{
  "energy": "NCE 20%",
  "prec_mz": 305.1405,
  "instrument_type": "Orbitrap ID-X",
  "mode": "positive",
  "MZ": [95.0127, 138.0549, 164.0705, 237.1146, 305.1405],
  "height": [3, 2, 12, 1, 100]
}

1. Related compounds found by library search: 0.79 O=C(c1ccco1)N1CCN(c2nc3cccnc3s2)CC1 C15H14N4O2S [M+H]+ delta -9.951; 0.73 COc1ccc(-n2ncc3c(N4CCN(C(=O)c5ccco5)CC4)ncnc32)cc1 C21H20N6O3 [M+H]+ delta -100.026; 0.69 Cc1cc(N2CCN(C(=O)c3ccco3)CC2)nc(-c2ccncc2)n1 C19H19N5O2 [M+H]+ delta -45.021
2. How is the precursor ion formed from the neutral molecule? [M+H]+
3. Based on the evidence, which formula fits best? C15H17FN4O2
4. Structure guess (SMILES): CCc1ncnc(N2CCN(C(=O)c3ccco3)CC2)c1F
